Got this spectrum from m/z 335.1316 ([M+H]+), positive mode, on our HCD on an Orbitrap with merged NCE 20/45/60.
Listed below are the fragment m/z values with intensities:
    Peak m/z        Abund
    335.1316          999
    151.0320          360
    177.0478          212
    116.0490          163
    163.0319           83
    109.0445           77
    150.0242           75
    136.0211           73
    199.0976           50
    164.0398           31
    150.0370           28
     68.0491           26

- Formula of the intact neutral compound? C19H18N4S
- Present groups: tertiary amine, nitrile, benzene ring, piperazine, thiazole
- What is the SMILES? c1(C#N)ccc(CN2CCN(c3nc4ccccc4s3)CC2)cc1
